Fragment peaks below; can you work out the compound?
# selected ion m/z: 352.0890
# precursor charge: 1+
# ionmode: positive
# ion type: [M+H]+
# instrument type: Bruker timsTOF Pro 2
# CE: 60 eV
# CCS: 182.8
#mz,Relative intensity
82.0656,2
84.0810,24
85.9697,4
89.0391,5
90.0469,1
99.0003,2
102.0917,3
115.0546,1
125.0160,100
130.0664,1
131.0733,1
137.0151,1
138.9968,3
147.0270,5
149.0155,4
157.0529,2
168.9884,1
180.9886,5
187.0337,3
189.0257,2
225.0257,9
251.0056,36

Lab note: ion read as [M+H]+, so M = 352.0890 - 1.0073 = 351.0817 Da.
106 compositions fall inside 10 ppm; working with C16H18ClN3O2S (+2.6 ppm; RDBE 9).
Breaking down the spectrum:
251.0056 C11H8ClN2OS+, loss of C5H11NO
225.0257 C10H10ClN2S+, loss of C6H9NO2
138.9968 C5H3N2OS+, loss of C11H16ClNO
125.0160 C7H6Cl+, loss of C9H13N3O2S; chlorobenzyl
89.0391 C7H5+, loss of C9H14ClN3O2S
84.0810 C5H10N+, loss of C11H9ClN2O2S; tetrahydropyridinium (piperidine type)
For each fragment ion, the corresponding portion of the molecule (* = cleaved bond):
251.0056 *C(=O)Nc1ncc(Cc2ccccc2Cl)s1
225.0257 *Nc1ncc(Cc2ccccc2Cl)s1
138.9968 *Cc1cnc(NC(*)=O)s1
125.0160 *Cc1ccccc1Cl
Pretty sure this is O=C(Nc1ncc(Cc2ccccc2Cl)s1)N1CCCC(O)C1 - formula checks out as C16H18ClN3O2S.
